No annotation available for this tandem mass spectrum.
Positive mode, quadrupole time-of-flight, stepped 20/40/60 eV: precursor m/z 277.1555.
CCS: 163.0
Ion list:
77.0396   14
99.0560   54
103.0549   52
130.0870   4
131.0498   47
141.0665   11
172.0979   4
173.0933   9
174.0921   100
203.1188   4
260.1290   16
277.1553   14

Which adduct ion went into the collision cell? [M+H]+
Formula, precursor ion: C15H21N2O3+
Which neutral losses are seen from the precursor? H3N (ammonia) to 260.1290
Anyone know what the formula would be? C15H20N2O3
double_bond_equivalents: 7
Identify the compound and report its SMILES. COC(=O)CCN1CCNC(=O)CC1c1ccccc1
